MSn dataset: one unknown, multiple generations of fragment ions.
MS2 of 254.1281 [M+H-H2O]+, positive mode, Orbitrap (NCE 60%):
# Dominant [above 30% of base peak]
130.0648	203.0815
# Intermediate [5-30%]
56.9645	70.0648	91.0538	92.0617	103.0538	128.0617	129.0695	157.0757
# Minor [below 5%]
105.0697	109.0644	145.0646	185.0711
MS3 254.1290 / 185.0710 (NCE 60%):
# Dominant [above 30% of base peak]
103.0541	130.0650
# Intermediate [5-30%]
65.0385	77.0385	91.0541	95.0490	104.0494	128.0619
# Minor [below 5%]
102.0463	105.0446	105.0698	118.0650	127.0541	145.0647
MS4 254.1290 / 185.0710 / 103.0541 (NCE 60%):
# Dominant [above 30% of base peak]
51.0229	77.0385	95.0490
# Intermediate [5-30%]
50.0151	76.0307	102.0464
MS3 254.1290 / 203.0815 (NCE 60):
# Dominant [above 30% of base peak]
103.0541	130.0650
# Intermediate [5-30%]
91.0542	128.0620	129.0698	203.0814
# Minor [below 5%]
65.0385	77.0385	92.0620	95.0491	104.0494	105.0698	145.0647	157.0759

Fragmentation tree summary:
C15H16N3O+, minus C4H7N gives C11H9N2O+
Question: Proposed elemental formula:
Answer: C15H17N3O2
Question: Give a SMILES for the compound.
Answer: Cc1ccc(-c2cc(C(=O)NC3(CO)CC3)[nH]n2)cc1
